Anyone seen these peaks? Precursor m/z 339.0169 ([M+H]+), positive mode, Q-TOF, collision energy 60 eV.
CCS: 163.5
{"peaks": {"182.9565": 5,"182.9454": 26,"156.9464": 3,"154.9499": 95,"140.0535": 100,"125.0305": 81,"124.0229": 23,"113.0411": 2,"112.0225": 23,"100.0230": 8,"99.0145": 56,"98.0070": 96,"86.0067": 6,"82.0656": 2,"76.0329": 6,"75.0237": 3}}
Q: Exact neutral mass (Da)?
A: 338.0088
Q: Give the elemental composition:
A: C14H15BrN2OS
Q: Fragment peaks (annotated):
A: 182.9454 C7H4BrO+; 154.9499 C6H4Br+; 140.0535 C7H10NS+; 125.0305 C6H7NS+; 112.0225 C5H6NS+
Q: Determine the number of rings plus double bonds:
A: 8
Q: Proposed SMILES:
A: CCC(C)(NC(=O)c1ccccc1Br)c1nccs1
Q: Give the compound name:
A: 2-bromo-N-[2-(1,3-thiazol-2-yl)butan-2-yl]benzamide
